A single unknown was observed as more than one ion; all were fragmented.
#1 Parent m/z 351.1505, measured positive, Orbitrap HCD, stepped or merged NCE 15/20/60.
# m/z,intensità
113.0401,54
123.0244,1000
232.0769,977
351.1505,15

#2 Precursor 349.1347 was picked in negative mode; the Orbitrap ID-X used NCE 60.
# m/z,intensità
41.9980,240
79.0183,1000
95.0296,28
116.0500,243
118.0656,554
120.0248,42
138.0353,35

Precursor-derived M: 350.1432 from 351.1505 as [M+H]+; 350.1420 from 349.1347 as [M-H]-.
formula	C21H19FN2O2
fragments	from the [M-H]- precursor, 120.0248 C7H3FN-, 118.0656 C8H8N-, 116.0500 C8H6N-, 79.0183 C5H3O-, 41.9980 CNO-
smiles	O=C(NCC(c1ccco1)N1CCc2ccccc21)c1cccc(F)c1
